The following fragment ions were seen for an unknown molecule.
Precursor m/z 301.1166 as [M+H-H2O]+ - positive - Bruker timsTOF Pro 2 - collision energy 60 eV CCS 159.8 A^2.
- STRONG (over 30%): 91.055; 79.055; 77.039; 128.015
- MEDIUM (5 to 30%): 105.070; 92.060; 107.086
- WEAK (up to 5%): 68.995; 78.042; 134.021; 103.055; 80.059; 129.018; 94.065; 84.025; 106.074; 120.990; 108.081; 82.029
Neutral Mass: 318.1191
Precursor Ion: C14H16F3N2O2+
Fragments: 134.021 C5H3F3N+; 91.055 C7H7+; 79.055 C6H7+; 77.039 C6H5+; 68.995 CF3+
Formula: C14H17F3N2O3
Rdbe: 6
Smiles: Cc1noc(C(F)(F)F)c1C(=O)NCC1(C2(O)CCC2)CC1
